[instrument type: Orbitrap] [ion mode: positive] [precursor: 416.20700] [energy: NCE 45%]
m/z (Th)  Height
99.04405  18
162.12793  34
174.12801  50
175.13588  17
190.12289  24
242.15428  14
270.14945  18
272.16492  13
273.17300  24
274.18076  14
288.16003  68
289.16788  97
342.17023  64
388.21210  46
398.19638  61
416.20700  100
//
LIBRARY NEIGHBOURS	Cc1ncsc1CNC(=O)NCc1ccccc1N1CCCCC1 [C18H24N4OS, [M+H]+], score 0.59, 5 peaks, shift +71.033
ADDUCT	[M+H]+
FORMULA	C23H29NO6
CLASS	Azepanes
NAME	Protostemotinine
SMILES	COC1=C(C)C(=O)OC12C(=O)C(C)=C1CCCCN3C(C4CC(C)C(=O)O4)CCC132
